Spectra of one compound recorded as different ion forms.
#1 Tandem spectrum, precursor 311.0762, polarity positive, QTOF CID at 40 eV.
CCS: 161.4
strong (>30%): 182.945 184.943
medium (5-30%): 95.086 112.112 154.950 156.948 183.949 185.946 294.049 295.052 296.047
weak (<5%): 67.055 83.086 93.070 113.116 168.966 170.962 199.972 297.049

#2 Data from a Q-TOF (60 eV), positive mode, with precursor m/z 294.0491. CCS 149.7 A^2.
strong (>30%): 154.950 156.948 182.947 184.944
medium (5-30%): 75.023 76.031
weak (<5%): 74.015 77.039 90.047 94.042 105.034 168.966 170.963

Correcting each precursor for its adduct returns 310.0689 from 311.0762 as [M+H]+, 310.0684 from 294.0491 as [M+H-NH3]+.
Predicted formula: C14H19BrN2O. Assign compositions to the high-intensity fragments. from the [M+H-NH3]+ precursor, 182.947 C7H4BrO+; 154.950 C6H4Br+; 76.031 C6H4+; 75.023 C6H3+. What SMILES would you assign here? c1ccc(Br)c(C(=O)N2CCCC(C)C2CN)c1.
